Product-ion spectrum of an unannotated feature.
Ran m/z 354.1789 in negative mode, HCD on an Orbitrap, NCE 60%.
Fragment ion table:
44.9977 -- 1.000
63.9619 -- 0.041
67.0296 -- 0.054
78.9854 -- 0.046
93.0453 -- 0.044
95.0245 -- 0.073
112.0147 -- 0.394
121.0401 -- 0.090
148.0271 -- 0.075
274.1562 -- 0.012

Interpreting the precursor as [M+HCOO]- gives M = 354.1789 - 44.9982, i.e. 309.1807 Da.
Exam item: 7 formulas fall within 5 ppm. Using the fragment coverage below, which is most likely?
C14H23N5O3 +2.0 ppm, 95%
C12H25F2N5S +2.7 ppm, 90%
C14H31NO2S2 +3.5 ppm, 59%
C9H24ClN9O +4.7 ppm, 62%
C14H23N5O3 (+2.0 ppm, RDBE 6) gives the best fit to the product ions.
Given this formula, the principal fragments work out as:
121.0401 C6H5N2O-, loss of C9H19N3O4
112.0147 C3H2N3O2-, loss of C12H22N2O3
95.0245 C4H3N2O-, loss of C11H21N3O4
93.0453 C5H5N2-, loss of C10H19N3O5
67.0296 C3H3N2-, loss of C12H21N3O5
Q: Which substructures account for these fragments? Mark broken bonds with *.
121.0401 *C(=O)CCn1cc(*)cn1
112.0147 *n1cc([N+](=O)[O-])cn1
93.0453 *CCn1cc(*)cn1
67.0296 *c1cnn(*)c1
These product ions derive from CC(C)(CNC(=O)CCn1cc([N+](=O)[O-])cn1)N1CCCC1, molecular formula C14H23N5O3.
